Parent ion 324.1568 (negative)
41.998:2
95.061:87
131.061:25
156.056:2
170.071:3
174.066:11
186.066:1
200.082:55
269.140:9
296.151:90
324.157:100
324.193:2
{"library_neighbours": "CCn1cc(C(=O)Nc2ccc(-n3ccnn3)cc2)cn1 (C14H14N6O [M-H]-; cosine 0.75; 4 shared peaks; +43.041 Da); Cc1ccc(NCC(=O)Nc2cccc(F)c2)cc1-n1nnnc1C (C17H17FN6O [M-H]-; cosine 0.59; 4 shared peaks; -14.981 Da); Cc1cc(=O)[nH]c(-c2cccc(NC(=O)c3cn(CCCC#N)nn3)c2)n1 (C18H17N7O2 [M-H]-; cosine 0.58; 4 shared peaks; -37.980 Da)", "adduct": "[M-H]-", "candidate_formulas": "C8H20F5N7O (-2.7 ppm), C16H19N7O (-3.2 ppm), C13H28NO6P (-4.1 ppm); 16 CHNOPSFCl formulas within 5 ppm", "formula": "C16H19N7O", "name": "EiM08-40251", "smiles": "Cc1cc(C)n(CCNC(=O)c2ccc(C)c(-n3cnnn3)c2)n1", "instrument": "Orbitrap ID-X", "collision_energy": "NCE 20"}
